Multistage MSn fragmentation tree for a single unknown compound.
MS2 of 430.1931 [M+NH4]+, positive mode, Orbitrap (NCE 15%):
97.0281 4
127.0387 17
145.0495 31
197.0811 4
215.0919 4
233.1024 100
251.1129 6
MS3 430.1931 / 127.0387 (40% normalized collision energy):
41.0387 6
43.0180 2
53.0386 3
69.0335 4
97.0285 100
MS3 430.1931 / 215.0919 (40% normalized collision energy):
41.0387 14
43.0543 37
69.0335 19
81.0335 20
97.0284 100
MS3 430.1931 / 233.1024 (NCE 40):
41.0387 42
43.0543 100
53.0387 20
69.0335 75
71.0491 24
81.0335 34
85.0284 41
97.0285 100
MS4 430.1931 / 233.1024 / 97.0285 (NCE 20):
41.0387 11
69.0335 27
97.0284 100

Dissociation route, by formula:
C16H32NO12+, minus C10H25NO9 gives C6H7O3+
C16H32NO12+, minus C6H17NO7 gives C10H15O5+
C16H32NO12+, minus C6H15NO6 gives C10H17O6+, minus C5H12O4 gives C5H5O2+
What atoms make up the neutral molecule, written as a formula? C16H28O12. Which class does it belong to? Organooxygen compounds / Carbohydrates and carbohydrate conjugates. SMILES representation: CC(C)C(=O)OC1C(O)C(CO)OC(OC2OC(CO)C(O)C(O)C2O)C1O.
